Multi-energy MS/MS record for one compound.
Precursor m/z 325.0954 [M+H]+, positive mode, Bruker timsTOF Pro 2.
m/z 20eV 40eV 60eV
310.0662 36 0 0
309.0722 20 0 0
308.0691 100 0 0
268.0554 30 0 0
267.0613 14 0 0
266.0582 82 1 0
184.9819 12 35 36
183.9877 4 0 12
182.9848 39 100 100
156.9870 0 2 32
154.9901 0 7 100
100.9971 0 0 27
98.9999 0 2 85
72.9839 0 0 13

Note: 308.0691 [C15H15ClNO4+] is the top peak at low CE, replaced by 154.9901 [C7H4ClO2+] once the energy is high.
What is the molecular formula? C15H17ClN2O4. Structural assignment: NC(=O)CC1CCCCN1C(=O)c1cc(Cl)c2c(c1)OCO2.
